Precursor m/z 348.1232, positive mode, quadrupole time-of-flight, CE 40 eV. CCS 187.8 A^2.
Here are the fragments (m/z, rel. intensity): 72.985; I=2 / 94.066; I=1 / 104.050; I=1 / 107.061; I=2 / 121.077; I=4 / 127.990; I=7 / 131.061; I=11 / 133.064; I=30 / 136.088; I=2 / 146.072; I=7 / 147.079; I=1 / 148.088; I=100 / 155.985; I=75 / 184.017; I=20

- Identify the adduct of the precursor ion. [M+H]+
- Chemical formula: C16H18ClN5O2
- Report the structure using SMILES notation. CCOc1ncc(C(=O)N2CCCC2c2ccc(N)nn2)cc1Cl
